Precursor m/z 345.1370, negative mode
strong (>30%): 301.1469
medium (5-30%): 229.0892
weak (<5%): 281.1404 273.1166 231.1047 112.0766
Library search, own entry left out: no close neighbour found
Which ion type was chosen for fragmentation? [M-H]-
Elemental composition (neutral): C17H19FN4O3
Precursor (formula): C17H18FN4O3-
Annotate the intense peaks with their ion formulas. 301.1469 C16H18FN4O-, 231.1047 C12H12FN4-, 229.0892 C12H10FN4-
Which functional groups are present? carboxylic acid, amide, benzene ring, aryl fluoride
SMILES: c1ccc(F)c(Cc2nnc3n2CCN(C(=O)C(C)(C)C(=O)O)C3)c1
Instrument: Orbitrap ID-X
Which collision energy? NCE 15
